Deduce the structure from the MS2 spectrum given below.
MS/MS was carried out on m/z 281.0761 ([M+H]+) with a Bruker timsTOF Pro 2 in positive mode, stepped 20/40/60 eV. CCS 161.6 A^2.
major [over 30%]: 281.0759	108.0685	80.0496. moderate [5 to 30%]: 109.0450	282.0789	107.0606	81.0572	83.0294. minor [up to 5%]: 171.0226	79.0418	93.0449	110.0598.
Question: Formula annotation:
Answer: C13H13FN2O2S
Question: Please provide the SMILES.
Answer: c1nccc(NS(=O)(=O)c2ccc(F)cc2C)c1C
